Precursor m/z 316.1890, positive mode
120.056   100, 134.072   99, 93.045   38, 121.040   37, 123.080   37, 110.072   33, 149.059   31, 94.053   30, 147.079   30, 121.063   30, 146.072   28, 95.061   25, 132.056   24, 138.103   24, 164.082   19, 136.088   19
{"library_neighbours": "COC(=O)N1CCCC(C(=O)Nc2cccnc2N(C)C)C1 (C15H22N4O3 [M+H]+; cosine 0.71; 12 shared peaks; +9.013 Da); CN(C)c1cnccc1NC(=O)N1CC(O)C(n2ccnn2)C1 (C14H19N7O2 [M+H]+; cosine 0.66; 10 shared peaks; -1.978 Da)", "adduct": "[M+H]+", "formula": "C15H21N7O", "smiles": "Cc1nnc2n1CC(C(=O)Nc1cccnc1N(C)C)N(C)C2", "instrument": "Bruker timsTOF Pro 2", "collision_energy": "60 eV", "ccs": "167.2"}
